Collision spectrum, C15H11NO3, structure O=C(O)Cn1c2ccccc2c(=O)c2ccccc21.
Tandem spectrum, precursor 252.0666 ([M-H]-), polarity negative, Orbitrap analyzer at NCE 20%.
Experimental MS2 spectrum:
102.0345 (39), 194.0605 (55, C13H8NO-), 208.0760 (999, C14H10NO-), 252.0658 (28, C15H10NO3-)
